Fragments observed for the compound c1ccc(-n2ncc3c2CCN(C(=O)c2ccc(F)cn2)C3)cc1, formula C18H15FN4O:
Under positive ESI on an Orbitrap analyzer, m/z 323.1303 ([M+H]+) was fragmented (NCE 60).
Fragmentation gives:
dominant | 114.0348 142.0297 182.0838 [C12H10N2+] 183.0917 [C12H11N2+]
intermediate | 129.0697 130.0650 143.0728 156.0807 [C11H10N+] 166.0651 [C12H8N+] 167.0729 168.0682 [C11H8N2+] 181.0760 [C12H9N2+]
